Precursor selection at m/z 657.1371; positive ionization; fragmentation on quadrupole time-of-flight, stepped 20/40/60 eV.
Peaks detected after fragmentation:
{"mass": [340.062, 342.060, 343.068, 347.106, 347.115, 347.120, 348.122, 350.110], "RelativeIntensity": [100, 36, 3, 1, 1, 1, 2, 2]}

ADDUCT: [2M+Na]+
NEUTRAL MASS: 317.0731
FORMULA: C16H13ClFN3O
FRAGMENTS: 340.062 C16H13ClFN3NaO+
RDBE: 11
